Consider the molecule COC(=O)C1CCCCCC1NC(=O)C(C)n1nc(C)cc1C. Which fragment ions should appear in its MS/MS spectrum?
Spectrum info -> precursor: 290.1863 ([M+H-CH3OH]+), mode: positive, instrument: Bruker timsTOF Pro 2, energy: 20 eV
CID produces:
data = [(95.085, 18, "C7H11+"), (123.083, 100, "C8H11O+"), (168.115, 6, "C8H14N3O+"), (194.115, 11), (290.188, 33, "C16H24N3O2+")]
